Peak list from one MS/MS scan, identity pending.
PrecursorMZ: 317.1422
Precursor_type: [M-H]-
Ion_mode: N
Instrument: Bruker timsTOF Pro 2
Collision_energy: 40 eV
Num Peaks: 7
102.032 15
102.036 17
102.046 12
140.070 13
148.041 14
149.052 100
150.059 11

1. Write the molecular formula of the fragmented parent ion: C16H18FN4O2-
2. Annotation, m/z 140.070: C7H10NO2-
3. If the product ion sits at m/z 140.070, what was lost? C9H8FN3
4. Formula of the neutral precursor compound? C16H19FN4O2
5. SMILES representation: O=C(Nc1cnn(-c2ccccc2F)c1)NC1CCC(O)CC1
6. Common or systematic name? 3-[1-(2-fluorophenyl)-1H-pyrazol-4-yl]-1-[(1r,4r)-4-hydroxycyclohexyl]urea
